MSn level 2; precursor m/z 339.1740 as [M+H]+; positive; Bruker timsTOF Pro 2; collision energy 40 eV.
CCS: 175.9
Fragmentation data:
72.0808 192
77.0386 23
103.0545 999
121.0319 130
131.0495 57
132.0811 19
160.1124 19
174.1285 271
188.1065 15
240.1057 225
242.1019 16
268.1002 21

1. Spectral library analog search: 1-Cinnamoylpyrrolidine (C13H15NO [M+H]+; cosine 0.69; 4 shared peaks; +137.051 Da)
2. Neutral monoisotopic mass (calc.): 338.1664
3. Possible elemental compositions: C17H26N2O3S (+0.9 ppm), C14H24F6O2 (-3.9 ppm), C15H25F3N2OS (+8.1 ppm); 42 CHNOPSFCl formulas within 10 ppm
4. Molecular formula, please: C17H26N2O3S
5. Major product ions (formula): 240.1057 C12H18NO2S+; 174.1285 C12H16N+; 103.0545 C8H7+
6. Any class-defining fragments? 77.0386 = phenyl
7. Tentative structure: CC(C(=O)NCCCS(C)(=O)=O)(c1ccccc1)N1CCCC1
8. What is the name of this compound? N-(3-methanesulfonylpropyl)-2-phenyl-2-(pyrrolidin-1-yl)propanamide
